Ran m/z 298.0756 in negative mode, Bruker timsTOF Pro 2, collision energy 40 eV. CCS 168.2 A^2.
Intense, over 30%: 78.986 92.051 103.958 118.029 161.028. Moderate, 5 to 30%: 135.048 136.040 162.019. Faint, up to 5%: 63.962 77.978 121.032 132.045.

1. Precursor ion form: [M-H]-
2. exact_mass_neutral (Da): 299.0827
3. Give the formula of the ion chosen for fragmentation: C13H16NO5S-
4. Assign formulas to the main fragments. 161.028 C6H9O3S-; 103.958 C2O3S-; 92.051 C6H6N-
5. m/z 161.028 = C6H9O3S-
6. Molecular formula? C13H17NO5S
7. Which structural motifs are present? carboxylic acid; amide; benzene ring
8. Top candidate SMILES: CC(C)(C)S(=O)(=O)CC(=O)Nc1cccc(C(=O)O)c1
